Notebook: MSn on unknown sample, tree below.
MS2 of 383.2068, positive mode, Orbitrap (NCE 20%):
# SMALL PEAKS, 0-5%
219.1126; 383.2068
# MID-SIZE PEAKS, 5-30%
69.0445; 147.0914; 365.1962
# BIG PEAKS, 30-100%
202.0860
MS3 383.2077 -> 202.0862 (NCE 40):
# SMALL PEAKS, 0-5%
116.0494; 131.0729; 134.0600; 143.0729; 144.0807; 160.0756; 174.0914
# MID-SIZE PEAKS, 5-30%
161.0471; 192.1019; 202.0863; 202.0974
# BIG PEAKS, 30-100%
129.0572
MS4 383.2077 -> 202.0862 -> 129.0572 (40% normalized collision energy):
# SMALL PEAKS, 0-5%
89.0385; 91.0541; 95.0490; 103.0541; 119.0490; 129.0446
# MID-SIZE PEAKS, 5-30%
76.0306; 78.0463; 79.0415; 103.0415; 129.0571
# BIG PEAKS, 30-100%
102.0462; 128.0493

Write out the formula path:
C21H27N4O3+ -(C9H15N3O)-> C12H12NO2+ -(C3H5O2)-> C9H7N+
So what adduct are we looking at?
[M+H]+
So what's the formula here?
C21H26N4O3
Candidate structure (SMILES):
C1C(Cn2cccn2)CC(NC(=O)c2cccc3c2ccn3CCOC)C1O
